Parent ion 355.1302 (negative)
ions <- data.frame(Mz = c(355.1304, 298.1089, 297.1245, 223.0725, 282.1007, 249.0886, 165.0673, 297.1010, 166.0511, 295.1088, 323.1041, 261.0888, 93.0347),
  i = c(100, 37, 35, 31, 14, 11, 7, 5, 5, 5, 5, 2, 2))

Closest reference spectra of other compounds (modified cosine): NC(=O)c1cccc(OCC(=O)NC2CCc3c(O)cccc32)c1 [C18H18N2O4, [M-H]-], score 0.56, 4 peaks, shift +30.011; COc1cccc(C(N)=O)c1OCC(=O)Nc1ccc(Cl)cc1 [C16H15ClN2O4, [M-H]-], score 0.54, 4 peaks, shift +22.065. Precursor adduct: [M-H]-. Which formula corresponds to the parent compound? C19H20N2O5. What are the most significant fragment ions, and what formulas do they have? 298.1089 C17H16NO4-, 297.1245 C17H17N2O3-, 282.1007 C16H14N2O3-, 249.0886 C12H13N2O4-, 223.0725 C10H11N2O4-. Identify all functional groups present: amide, methoxy, benzene ring. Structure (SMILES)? COc1cc(C(=O)NC2COc3ccccc3C2)ccc1OCC(N)=O. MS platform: Bruker timsTOF Pro 2. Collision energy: 20 eV. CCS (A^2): 194.1.
